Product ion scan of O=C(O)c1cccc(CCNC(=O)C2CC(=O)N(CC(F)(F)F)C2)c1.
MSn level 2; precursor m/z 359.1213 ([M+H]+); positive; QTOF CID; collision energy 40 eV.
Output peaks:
	313.054 / 104
	148.082 / 153
	131.088 / 999
	131.048 / 652
	91.037 / 115
Ion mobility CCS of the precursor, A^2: 175.9
